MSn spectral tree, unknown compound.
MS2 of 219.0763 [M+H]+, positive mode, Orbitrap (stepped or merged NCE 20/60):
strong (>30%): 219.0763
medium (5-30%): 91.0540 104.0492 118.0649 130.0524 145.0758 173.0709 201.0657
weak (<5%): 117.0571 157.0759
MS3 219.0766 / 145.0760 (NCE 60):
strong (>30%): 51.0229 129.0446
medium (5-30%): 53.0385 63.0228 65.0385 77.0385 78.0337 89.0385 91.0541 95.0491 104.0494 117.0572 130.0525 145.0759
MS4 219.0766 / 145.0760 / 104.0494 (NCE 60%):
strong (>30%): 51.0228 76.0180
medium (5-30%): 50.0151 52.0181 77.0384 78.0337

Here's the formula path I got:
C11H11N2O3+, minus C2H2O3 gives C9H9N2+, minus C2H3N gives C7H6N+
FORMULA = C11H10N2O3
SMILES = c1(=O)c(C(=O)O)cn(C)c2nc(C)ccc12
